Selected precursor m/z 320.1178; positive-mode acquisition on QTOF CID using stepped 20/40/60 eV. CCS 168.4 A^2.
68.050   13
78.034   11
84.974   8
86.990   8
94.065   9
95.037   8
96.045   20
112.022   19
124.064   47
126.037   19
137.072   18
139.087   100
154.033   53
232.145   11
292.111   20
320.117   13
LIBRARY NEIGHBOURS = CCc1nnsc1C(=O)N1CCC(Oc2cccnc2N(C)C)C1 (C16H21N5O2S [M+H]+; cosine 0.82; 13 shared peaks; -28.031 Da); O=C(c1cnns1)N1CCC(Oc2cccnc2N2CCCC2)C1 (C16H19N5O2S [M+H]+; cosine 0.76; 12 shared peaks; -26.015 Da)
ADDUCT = [M+H]+
NEUTRAL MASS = 319.1103
CANDIDATE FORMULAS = C14H23ClNO3P (+0.4 ppm), C14H17N5O2S (+0.7 ppm), C11H18FN5O3S (-2.9 ppm), C21H18ClN (-7.1 ppm); 52 CHNOPSFCl formulas within 10 ppm
FORMULA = C14H17N5O2S
FRAGMENTS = 139.087 C7H11N2O+; 137.072 C7H9N2O+; 96.045 C5H6NO+
SMILES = CN(C)c1ncccc1OC1CCN(C(=O)c2cnns2)C1
